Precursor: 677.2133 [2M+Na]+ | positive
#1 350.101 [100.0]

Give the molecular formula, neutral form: C13H20F3NO3S. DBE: 3. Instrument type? Bruker timsTOF Pro 2. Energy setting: 20 eV. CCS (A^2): 241.4.
